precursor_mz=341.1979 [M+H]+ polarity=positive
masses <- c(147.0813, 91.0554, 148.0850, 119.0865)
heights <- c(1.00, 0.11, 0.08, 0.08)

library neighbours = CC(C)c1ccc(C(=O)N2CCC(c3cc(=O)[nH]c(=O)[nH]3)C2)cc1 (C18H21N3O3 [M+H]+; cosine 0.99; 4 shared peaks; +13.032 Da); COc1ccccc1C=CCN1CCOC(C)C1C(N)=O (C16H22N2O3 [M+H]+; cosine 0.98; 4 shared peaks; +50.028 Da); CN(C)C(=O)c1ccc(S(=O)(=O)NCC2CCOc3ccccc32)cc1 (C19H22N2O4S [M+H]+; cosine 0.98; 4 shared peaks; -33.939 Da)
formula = C19H24N4O2
precursor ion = C19H25N4O2+
fragments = 147.0813 C10H11O+; 119.0865 C9H11+; 91.0554 C7H7+
groups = amide; benzene ring; piperidine; pyrazole
smiles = CCCc1ccc(C(=O)N2CCCC(c3cc(C(N)=O)[nH]n3)C2)cc1
instrument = Bruker timsTOF Pro 2
collision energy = 40 eV
ccs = 189.5
